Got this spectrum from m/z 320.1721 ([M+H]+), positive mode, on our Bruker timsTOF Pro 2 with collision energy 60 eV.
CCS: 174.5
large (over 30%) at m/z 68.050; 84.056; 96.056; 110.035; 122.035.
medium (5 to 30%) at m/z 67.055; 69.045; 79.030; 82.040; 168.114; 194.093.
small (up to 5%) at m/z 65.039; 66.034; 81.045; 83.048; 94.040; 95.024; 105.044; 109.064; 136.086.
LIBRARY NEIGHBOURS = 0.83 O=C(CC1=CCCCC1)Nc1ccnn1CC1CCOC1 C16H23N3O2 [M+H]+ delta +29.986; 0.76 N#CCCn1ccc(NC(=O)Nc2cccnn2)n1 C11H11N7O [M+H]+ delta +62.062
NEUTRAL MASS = 319.1644
CANDIDATE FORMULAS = C15H21N5O3 (+1.2 ppm), C13H23F2N5S (+1.9 ppm), C12H22FN5O4 (-2.4 ppm), C12H25ClF3N3O (+3.1 ppm), C14H26ClN3O3 (-4.5 ppm); 20 CHNOPSFCl formulas within 10 ppm
FORMULA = C15H21N5O3
FRAGMENTS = 122.035 C5H4N3O+, 110.035 C4H4N3O+, 96.056 C4H6N3+, 84.056 C3H6N3+, 68.050 C4H6N+
GROUPS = urea; pyrazole
SMILES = Cc1noc(C)c1CNC(=O)Nc1ccnn1CC1CCOC1
